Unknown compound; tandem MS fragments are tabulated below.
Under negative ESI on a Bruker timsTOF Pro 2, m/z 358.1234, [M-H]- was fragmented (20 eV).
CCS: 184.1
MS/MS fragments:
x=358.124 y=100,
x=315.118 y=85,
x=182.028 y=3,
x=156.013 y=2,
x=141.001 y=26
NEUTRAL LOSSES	CHNO (isocyanic acid) to 315.118
FORMULA	C18H21N3O3S
SMILES	NC(=O)C1c2ccccc2CCN1CCNS(=O)(=O)c1ccccc1
